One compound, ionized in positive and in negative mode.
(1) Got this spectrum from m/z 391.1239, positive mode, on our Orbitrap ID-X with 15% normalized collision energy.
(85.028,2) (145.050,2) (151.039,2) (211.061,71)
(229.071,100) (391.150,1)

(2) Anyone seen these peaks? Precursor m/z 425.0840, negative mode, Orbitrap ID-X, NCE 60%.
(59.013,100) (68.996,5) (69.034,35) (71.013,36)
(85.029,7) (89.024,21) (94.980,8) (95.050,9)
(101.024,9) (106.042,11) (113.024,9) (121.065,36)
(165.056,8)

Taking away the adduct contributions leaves 390.1166 from 391.1239 as [M+H]+; 390.1146 from 425.0840 as [M+Cl]-.
{"formula": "C16H22O11", "fragments": "from the [M+H]+ precursor, 229.071 C10H13O6+, 211.061 C10H11O5+", "smiles": "CC1OC(=O)CC2C(C(=O)O)=COC(OC3OC(CO)C(O)C(O)C3O)C12"}
